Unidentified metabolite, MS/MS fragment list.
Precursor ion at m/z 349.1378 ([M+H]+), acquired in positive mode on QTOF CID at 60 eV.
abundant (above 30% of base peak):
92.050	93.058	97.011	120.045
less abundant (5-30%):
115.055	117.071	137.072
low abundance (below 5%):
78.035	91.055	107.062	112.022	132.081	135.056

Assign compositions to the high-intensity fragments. 137.072 C7H9N2O+, 120.045 C7H6NO+, 117.071 C9H9+, 115.055 C9H7+, 97.011 C5H5S+, 93.058 C6H7N+, 92.050 C6H6N+, 91.055 C7H7+. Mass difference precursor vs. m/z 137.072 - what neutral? C14H12S. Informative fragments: 91.055 = benzyl/tropylium. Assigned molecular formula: C21H20N2OS. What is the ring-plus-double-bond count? 13. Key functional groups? amide, benzene ring, pyridine, thiophene. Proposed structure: O=C(Cc1cccnc1)N(Cc1cccs1)C1Cc2ccccc2C1.
